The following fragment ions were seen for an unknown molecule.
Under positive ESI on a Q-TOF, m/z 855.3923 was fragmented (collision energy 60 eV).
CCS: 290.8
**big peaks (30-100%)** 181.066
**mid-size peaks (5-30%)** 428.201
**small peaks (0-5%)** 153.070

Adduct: [2M+H]+
Fragments: 181.066 C13H9O+
Formula: C23H29N3O3S
Groups: amide, sulfonamide, benzene ring, piperazine
Smiles: O=C(c1ccc(-c2ccccc2)cc1)N1CCN(S(=O)(=O)N2CCCCCC2)CC1
